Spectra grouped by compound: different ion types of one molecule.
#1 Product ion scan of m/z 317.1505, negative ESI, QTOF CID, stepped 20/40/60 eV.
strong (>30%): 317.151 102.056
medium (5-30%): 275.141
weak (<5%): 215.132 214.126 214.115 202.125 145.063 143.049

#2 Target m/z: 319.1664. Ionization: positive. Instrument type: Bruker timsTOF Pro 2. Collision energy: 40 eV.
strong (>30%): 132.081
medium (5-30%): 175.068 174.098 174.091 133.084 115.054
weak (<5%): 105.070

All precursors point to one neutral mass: 318.1578 from 317.1505 as [M-H]-, 318.1591 from 319.1664 as [M+H]+.
Best-fit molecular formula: C17H22N2O4. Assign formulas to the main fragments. from the [M-H]- precursor, 275.141 C15H19N2O3-, 202.125 C13H16NO-, 143.049 C10H7O-, 102.056 C4H8NO2-. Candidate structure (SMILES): CCC(NC(=O)CC1c2ccccc2CCN1C(C)=O)C(=O)O.
